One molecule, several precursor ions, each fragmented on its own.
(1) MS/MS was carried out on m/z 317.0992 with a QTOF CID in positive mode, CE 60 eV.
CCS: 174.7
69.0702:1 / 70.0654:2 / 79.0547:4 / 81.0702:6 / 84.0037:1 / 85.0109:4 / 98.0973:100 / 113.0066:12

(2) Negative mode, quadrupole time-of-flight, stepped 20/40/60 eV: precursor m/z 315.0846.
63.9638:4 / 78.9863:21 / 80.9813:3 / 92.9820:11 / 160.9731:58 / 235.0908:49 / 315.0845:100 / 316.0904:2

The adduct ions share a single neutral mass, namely 316.0919 from 317.0992 as [M+H]+; 316.0919 from 315.0846 as [M-H]-.
Question: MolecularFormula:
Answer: C13H20N2O3S2
Question: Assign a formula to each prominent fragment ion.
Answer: from the [M-H]- precursor, 235.0908 C12H15N2OS-, 160.9731 C5H5O2S2-, 92.9820 C5HS-, 78.9863 CH3O2S-, 63.9638 O2S-
Question: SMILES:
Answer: CS(=O)(=O)c1ccc(CNC(=O)C2CCCCCN2)s1
